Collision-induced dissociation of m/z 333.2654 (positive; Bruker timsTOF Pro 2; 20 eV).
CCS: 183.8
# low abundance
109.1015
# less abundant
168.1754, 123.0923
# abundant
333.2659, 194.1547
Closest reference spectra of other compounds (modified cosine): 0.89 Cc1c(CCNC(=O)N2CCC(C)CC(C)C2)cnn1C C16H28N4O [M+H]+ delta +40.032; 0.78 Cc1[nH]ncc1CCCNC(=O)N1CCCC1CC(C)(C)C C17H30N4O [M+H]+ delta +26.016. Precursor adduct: [M+H]+. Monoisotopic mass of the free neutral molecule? 332.2576. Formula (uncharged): C19H32N4O. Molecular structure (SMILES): CC(Cc1cnn(C)c1)NC(=O)N1CCCC2(CCCCC2)CC1.
